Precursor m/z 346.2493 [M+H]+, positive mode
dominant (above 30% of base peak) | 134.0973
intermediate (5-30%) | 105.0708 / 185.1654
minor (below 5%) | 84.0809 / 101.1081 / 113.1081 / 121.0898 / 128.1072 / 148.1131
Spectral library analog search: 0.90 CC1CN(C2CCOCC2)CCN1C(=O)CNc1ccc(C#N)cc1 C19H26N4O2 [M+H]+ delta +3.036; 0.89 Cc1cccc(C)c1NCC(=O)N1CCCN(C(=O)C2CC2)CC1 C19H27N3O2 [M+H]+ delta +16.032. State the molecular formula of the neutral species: C20H31N3O2. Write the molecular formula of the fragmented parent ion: C20H32N3O2+. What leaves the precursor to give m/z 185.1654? C10H11NO. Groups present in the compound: amide, tertiary amine, aniline nitrogen, benzene ring. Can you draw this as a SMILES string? Cc1cccc(C)c1NCC(=O)N1CCCN(C2CCOCC2)CC1. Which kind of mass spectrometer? Bruker timsTOF Pro 2. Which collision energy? 40 eV. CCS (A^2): 176.5.
